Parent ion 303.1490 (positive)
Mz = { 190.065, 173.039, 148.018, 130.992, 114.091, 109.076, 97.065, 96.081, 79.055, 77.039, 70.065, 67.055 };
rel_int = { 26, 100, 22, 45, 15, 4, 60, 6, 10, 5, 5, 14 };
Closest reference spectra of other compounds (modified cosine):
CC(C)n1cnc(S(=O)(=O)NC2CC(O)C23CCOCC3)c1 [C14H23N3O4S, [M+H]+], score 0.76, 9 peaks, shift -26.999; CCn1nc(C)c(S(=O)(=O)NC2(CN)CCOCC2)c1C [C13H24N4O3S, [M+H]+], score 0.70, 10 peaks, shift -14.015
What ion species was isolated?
[M+H]+
Anyone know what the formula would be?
C12H22N4O3S
What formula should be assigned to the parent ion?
C12H23N4O3S+
Which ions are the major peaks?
190.065 C6H12N3O2S+, 173.039 C6H9N2O2S+, 130.992 C3H3N2O2S+, 114.091 C6H12NO+, 97.065 C6H9O+
Q: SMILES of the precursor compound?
CC(C)n1cnc(S(=O)(=O)NC2(CN)CCOCC2)c1
Instrument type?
Bruker timsTOF Pro 2
Which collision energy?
40 eV
Collision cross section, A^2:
170.9
